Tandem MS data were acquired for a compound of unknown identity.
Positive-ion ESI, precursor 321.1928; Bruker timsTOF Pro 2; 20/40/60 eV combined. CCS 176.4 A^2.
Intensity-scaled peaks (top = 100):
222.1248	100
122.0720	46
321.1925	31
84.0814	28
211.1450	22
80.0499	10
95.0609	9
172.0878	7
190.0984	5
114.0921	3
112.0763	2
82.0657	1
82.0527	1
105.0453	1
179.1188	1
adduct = [M+H]+
formula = C16H24N4O3
smiles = COC1CC(C(=O)N2CCCC2)N(Cc2noc(C3CC3)n2)C1
